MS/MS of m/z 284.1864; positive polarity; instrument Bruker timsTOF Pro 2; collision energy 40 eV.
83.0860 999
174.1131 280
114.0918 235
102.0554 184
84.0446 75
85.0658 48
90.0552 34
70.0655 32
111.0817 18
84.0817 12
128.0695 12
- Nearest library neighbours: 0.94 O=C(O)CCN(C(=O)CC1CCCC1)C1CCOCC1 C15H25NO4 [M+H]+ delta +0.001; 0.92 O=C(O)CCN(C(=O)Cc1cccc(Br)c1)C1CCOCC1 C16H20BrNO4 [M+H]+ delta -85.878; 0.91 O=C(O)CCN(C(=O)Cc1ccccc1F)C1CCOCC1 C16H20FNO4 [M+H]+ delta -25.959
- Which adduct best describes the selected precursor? [M+H]+
- Monoisotopic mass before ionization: 283.1784
- What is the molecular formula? C15H25NO4
- Interpreted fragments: 174.1131 C8H16NO3+; 114.0918 C6H12NO+; 83.0860 C6H11+
- RDBE: 4
- Identified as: 3-[1-cyclohexyl-N-(oxan-4-yl)formamido]propanoic acid
- Elucidated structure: O=C(O)CCN(C(=O)C1CCCCC1)C1CCOCC1
